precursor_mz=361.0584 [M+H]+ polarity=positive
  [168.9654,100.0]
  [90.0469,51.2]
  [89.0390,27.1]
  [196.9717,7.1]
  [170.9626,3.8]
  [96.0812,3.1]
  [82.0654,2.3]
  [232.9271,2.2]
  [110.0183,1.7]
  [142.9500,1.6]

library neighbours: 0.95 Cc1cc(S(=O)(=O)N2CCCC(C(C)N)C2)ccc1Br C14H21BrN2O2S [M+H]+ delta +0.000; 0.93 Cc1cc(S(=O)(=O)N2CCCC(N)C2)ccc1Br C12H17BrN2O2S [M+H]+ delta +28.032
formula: C14H21BrN2O2S
fragments: 168.9654 C7H6Br+, 96.0812 C6H10N+, 90.0469 C7H6+, 89.0390 C7H5+
smiles: Cc1ccc(Br)c(S(=O)(=O)N2CCCC(C(C)N)C2)c1
instrument: Bruker timsTOF Pro 2
collision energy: 60 eV
ccs: 171.6
